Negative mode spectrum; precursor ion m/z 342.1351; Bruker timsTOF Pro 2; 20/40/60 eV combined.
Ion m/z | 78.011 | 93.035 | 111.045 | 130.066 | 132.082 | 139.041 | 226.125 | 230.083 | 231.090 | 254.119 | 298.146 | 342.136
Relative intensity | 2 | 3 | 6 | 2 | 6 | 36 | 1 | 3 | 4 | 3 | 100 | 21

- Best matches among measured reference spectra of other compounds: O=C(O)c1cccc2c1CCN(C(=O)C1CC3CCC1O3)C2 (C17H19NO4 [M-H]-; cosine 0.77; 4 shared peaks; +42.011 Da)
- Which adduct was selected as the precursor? [M-H]-
- Molecular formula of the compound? C19H21NO5
- Annotate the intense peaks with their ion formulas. 298.146 C18H20NO3-; 139.041 C7H7O3-; 132.082 C9H10N-
- Structure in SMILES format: O=C(c1cc(C(=O)O)c(CC)o1)N1CC(C)OCC1c1ccccc1
